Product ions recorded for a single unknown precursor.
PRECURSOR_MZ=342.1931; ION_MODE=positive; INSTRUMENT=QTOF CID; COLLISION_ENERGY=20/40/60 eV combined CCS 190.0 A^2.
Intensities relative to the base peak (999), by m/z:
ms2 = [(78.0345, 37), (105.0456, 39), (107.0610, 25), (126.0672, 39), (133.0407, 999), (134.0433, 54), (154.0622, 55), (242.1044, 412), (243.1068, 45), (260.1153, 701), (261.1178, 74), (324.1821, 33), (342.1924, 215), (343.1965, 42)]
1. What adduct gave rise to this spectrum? [M+H]+
2. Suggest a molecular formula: C18H23N5O2
3. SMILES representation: c1(NC(=O)c2ccc(C#N)n2C)c(C)n(C)n(C2CCCCC2)c1=O
